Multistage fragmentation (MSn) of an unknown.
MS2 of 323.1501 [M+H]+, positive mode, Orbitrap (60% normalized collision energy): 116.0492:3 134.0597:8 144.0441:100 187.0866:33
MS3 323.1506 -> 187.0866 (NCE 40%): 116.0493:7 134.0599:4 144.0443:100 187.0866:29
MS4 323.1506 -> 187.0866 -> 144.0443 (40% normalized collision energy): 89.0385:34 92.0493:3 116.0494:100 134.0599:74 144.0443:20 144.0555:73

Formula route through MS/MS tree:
C18H19N4O2+ -(C7H8N2O)-> C11H11N2O+ -(C2H5N)-> C9H6NO+
1. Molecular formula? C18H18N4O2
2. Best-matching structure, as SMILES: O=C(NCCn1cnc(C2CC2)cc1=O)c1ccc2cc[nH]c2c1
